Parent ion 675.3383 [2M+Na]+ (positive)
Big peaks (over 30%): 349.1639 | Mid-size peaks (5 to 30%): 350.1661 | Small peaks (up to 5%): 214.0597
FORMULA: C18H22N4O2
NAME: N,N-dimethyl-4-{[(2-phenylpropan-2-yl)carbamoyl]amino}pyridine-2-carboxamide
SMILES: CN(C)C(=O)c1cc(NC(=O)NC(C)(C)c2ccccc2)ccn1
INSTRUMENT: Bruker timsTOF Pro 2
COLLISION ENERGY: 40 eV
CCS: 243.9
